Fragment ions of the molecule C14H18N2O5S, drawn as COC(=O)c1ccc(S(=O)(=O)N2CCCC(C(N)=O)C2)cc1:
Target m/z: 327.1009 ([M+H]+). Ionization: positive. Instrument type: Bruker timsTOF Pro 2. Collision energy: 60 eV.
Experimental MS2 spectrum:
- +++ above 30% of base peak: 135.044 120.021 119.013 103.018 77.039 75.023
- ++ 5-30%: 107.048 92.026 91.019
- + below 5%: 153.034 108.023 107.046 84.081 82.064 79.054 69.055
